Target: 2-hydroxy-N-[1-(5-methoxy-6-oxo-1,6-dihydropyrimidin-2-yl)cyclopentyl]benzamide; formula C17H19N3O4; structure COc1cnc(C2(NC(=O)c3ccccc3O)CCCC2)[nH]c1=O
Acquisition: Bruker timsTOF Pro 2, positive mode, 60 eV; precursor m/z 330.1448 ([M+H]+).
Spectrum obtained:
# high [> 30 %]
94.066,121.029,150.080,163.051,165.067,177.067,178.074,193.098
# mid [5–30 %]
84.032,93.034,107.061,111.056,122.048,127.051,135.056,139.050,149.071,150.043,176.059,191.083
